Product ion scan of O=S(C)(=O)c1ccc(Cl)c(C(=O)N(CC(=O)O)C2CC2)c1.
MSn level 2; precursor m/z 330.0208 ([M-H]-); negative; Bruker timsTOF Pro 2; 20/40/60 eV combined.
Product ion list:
78.9858  5 [CH3O2S-]
118.0298  4
143.0738  8
146.0242  4
150.0111  3
171.0691  21 [C11H9NO-]
187.0641  15 [C11H9NO2-]
188.9774  7 [C7H6ClO2S-]
192.0118  3
193.0199  8
202.9946  6
205.0295  8
235.0315  26 [C11H9NO3S-]
250.0542  100 [C12H12NO3S-]
284.0147  8 [C12H11ClNO3S-]
286.0315  15 [C12H13ClNO3S-]
330.0212  23 [C13H13ClNO5S-]
